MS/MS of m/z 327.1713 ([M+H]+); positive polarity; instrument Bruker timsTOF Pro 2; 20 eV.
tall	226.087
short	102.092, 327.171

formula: C19H22N2O3
precursor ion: C19H23N2O3+
fragments: 226.087 C14H12NO2+, 102.092 C5H12NO+
rdbe: 10
groups: amide, alcohol, methoxy, aniline nitrogen, benzene ring, piperidine
smiles: COc1cccc(Nc2ccccc2C(=O)N2CCC(O)CC2)c1
